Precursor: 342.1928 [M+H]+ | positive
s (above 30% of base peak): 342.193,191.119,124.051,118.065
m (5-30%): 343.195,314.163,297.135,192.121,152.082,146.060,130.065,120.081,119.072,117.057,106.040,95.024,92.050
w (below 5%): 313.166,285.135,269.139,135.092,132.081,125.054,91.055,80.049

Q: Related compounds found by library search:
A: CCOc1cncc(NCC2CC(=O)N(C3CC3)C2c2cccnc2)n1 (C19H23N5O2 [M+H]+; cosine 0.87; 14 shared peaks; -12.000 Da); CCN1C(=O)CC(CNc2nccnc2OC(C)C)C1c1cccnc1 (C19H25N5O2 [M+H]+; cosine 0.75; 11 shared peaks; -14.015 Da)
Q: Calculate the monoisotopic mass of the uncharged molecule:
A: 341.1852
Q: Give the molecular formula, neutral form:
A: C18H23N5O2
Q: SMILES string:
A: c1ccc(C2C(CNc3cncc(OCC)n3)CC(=O)N2CC)cn1
Q: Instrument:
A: Bruker timsTOF Pro 2
Q: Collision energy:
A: stepped 20/40/60 eV
Q: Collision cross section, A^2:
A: 184.1
